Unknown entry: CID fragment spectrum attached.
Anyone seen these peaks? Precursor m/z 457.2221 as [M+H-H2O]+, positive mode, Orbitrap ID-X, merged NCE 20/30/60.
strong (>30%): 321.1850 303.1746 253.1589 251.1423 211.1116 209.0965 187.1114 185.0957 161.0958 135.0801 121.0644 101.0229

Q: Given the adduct [M+H-H2O]+, what is the neutral mass? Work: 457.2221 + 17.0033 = 474.2254 Da.
How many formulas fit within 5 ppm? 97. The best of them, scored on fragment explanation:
C26H34O8 0.0 ppm, 100%
C24H36F2O5S +0.5 ppm, 95%
C17H28F2N10O4 -1.9 ppm, 100%
Tied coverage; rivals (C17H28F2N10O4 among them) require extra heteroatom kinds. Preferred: C26H34O8, 0.0 ppm, RDBE 10.
Fragment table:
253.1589 C18H21O+, loss of C8H12O6
161.0958 C11H13O+, loss of C15H20O6
135.0801 C9H11O+, loss of C17H22O6
121.0644 C8H9O+, loss of C18H24O6
101.0229 C4H5O3+, loss of C22H28O4
Interpreted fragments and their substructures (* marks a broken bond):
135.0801 *C(C)C1=CC(=O)C=CC1(*)C
101.0229 *C(=O)CCC(=O)O
Into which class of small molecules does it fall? Pregnane steroids
Confirmed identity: Methylprednisolone hemisuccinate, C26H34O8, CC1CC2C(C(O)CC3(C)C2CCC3(O)C(=O)COC(=O)CCC(=O)O)C2(C)C=CC(=O)C=C12
